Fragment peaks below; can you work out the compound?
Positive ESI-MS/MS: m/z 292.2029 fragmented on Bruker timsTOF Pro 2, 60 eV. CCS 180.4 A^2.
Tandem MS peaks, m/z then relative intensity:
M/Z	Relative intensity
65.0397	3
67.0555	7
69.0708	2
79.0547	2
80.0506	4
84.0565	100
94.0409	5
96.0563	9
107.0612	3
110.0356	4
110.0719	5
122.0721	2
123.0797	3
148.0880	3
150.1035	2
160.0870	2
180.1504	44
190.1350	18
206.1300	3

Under [M+H]+, neutral M equals 292.2029 - 1.0073 = 291.1956 Da.
Candidates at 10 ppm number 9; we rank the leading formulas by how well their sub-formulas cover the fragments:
C16H25N3O2 +3.3 ppm, 100%
C13H26FN3O3 -0.7 ppm, 97%
C9H22FN9O +8.5 ppm, 97%
C14H30NO3P -2.4 ppm, 95%
Best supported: C16H25N3O2, mass error +3.3 ppm, RDBE 6.
Fragment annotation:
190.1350 C11H16N3+, loss of C5H10O2
180.1504 C10H18N3+, loss of C6H8O2
110.0719 C5H8N3+, loss of C11H18O2
110.0356 C4H4N3O+, loss of C12H22O
96.0563 C4H6N3+, loss of C12H20O2
94.0409 C4H4N3+, loss of C12H22O2
84.0565 C3H6N3+, loss of C13H20O2
80.0506 C5H6N+, loss of C11H20N2O2
67.0555 C5H7+, loss of C11H19N3O2
Putative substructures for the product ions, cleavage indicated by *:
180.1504 *Nc1cc(C2CCCCCC2)[nH]n1
110.0356 *C(=O)Nc1cc(*)[nH]n1
84.0565 *Nc1cc(*)[nH]n1
Annotated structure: N-(5-cycloheptyl-1H-pyrazol-3-yl)oxane-4-carboxamide (C16H25N3O2), c1(NC(=O)C2CCOCC2)cc(C2CCCCCC2)[nH]n1
